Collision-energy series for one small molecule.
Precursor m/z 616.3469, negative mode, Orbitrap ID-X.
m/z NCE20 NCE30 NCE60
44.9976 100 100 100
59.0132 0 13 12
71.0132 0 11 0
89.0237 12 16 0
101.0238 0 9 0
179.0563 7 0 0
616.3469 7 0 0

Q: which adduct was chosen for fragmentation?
[M+HCOO]-
Assign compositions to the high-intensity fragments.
71.0132 C3H3O2-, 59.0132 C2H3O2-, 44.9976 CHO2-
What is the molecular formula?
C33H49NO7
Which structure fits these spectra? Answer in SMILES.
Cc1c(C(C)C2NCC(C)CC2O)ccc2c1CC1C2CC=C2CC(OC3OC(CO)C(O)C(O)C3O)CCC21C
Which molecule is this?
Veratrosine
